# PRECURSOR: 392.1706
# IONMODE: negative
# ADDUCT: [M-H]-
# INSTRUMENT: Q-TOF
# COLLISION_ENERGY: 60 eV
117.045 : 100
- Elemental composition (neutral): C19H22F3N5O
- Suggested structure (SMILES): c1nc(CNC(=O)N2CCC(C(F)(F)F)C3(CCC3)C2)n(-c2ccccc2)n1
